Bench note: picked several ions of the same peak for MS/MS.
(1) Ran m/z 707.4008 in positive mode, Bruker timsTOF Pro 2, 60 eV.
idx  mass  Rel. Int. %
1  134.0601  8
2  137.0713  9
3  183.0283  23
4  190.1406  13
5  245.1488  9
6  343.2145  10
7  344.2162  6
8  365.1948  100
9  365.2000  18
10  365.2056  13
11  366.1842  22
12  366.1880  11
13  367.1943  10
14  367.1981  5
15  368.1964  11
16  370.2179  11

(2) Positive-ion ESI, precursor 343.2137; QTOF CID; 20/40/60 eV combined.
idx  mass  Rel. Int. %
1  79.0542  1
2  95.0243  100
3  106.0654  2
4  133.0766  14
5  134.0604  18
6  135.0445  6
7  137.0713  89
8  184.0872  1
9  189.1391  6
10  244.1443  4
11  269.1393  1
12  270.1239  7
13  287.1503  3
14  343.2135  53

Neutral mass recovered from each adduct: 342.2058 from 707.4008 as [2M+Na]+, 342.2064 from 343.2137 as [M+H]+.
- Provide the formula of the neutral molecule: C19H26N4O2
- Formula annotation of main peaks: from the [2M+Na]+ precursor, 365.1948 C19H26N4NaO2+, 137.0713 C7H9N2O+, 134.0601 C8H8NO+
- SMILES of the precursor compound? CC(CC)NC(=O)c1ccc(NC(=O)c2ccn(C(C)C)n2)c(C)c1
